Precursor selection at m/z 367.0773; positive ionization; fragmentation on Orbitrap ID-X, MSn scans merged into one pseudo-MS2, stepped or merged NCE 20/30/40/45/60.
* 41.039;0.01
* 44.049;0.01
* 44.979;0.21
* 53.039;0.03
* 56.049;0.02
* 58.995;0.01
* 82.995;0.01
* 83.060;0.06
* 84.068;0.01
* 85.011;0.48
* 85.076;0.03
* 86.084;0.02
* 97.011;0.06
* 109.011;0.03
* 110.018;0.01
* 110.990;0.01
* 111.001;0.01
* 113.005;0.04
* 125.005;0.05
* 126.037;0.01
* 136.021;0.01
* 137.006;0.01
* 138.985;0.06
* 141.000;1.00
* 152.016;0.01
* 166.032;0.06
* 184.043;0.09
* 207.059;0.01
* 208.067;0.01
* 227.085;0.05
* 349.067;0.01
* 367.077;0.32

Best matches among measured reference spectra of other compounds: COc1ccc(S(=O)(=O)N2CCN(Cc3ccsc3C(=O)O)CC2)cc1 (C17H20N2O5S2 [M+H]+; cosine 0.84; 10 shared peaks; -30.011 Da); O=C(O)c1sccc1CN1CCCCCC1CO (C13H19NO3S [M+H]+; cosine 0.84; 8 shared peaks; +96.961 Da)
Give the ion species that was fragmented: [M+H]+
Composition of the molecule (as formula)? C16H18N2O4S2
What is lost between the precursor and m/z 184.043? C8H9NO2S
Proposed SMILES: O=C(O)c1sccc1CN1CCN(S(=O)(=O)c2ccccc2)CC1
